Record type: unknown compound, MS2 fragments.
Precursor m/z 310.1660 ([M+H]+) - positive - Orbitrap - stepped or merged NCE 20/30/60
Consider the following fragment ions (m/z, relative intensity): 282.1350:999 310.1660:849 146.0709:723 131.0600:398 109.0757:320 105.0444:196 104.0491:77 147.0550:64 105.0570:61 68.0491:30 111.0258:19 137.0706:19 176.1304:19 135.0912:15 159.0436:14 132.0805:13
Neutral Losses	C2H4 (ethylene) to 282.1350
Formula	C17H19N5O
Smiles	n1c(C)c(Cc2nc(C3(c4ccncc4)CCC3)no2)cn1C
